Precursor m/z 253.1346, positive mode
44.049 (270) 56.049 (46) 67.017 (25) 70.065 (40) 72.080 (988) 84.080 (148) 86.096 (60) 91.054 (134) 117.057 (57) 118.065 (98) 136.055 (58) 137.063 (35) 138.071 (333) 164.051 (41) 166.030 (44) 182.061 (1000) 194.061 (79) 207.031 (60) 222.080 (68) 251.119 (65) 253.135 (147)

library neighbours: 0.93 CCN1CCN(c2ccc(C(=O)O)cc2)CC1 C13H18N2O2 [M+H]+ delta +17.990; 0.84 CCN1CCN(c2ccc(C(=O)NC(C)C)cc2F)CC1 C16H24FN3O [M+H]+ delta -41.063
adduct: [M+H]+
formula: C13H17FN2O2
name: 4-(4-ethylpiperazin-1-yl)-3-fluorobenzoic acid
smiles: CCN1CCN(c2ccc(C(=O)O)cc2F)CC1
instrument: Orbitrap ID-X
collision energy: NCE 45
